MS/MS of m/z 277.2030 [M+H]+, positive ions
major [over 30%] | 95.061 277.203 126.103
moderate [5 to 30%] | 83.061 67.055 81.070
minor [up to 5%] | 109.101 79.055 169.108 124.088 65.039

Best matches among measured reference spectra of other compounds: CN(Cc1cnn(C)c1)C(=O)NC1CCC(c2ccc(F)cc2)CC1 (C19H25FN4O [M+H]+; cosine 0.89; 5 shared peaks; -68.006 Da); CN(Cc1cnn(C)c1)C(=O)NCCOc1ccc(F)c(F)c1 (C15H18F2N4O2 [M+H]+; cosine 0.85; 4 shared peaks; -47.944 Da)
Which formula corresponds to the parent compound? C15H24N4O
Resolved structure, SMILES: N(C(=O)N(C)Cc1ccn(C)n1)C(C1CCC1)C1CC1
Which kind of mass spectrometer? Bruker timsTOF Pro 2
Collision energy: 20/40/60 eV combined
Collision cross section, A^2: 243.7
